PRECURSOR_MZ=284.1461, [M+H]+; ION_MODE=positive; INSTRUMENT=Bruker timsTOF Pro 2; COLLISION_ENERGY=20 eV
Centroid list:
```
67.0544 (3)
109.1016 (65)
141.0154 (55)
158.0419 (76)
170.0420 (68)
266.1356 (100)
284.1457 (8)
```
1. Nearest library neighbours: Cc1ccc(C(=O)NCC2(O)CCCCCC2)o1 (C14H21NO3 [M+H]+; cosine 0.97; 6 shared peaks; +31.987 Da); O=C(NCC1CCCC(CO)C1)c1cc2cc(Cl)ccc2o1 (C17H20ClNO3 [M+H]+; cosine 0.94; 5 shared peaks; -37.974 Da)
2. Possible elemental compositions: C15H19F2NO2 (+1.5 ppm), C18H21NS (-2.3 ppm), C10H20ClF2N5 (+4.6 ppm); 17 CHNOPSFCl formulas within 10 ppm
3. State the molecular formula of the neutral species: C15H19F2NO2
4. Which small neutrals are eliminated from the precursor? H2O (water) to 266.1356
5. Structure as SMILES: CC1(CNC(=O)c2cccc(F)c2F)CCCCC1O
